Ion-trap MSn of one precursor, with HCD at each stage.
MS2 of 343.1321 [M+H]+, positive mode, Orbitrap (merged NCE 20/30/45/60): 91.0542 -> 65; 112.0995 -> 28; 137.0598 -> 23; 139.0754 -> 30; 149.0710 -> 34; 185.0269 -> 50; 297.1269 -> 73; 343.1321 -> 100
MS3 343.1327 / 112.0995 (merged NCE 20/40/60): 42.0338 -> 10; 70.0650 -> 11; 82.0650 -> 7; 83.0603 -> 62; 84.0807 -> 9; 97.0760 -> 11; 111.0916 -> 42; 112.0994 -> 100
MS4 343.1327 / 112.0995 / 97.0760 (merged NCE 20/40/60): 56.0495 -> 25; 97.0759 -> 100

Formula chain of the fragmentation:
C15H23N2O5S+, minus C9H11O5S gives C6H12N2+, minus CH3 gives C5H9N2+
{"formula": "C15H22N2O5S", "smiles": "COc1ccc(S(=O)(=O)N2CCCN(CC(=O)O)CC2)cc1C"}
